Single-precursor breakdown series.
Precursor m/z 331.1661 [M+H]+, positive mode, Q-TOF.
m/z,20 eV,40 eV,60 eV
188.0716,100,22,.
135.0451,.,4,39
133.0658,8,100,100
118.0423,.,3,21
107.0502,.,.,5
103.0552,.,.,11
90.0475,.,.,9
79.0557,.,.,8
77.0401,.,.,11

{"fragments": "188.0716 C11H10NO2+, 77.0401 C6H5+", "formula": "C18H22N2O4", "smiles": "COC(=O)C1(NCc2ncc(-c3ccc(OC)cc3)o2)CCCC1", "name": "methyl 1-({[5-(4-methoxyphenyl)-1,3-oxazol-2-yl]methyl}amino)cyclopentane-1-carboxylate"}
